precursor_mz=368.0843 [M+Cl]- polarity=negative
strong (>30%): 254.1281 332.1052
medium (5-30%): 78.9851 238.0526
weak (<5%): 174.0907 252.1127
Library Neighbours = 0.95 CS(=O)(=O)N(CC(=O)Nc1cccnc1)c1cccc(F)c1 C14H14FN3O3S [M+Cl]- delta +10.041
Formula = C16H19N3O3S
Smiles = C(=O)(CN(c1cc(C)ccc1C)S(C)(=O)=O)Nc1cccnc1
Instrument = Orbitrap ID-X
Collision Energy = NCE 20
